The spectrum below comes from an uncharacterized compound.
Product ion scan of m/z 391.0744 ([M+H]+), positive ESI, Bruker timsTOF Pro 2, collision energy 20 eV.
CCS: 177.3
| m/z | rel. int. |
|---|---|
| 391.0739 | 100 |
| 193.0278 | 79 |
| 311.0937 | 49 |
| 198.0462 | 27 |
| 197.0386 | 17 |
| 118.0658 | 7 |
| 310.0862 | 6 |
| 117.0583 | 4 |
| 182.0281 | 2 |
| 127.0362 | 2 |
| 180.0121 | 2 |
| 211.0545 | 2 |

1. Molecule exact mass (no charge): 390.0661
2. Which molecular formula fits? C16H14F4N2O3S
3. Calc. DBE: 9
4. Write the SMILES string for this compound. NS(=O)(=O)c1ccc2c(c1)N(Cc1c(F)cccc1OC(F)(F)F)CC2
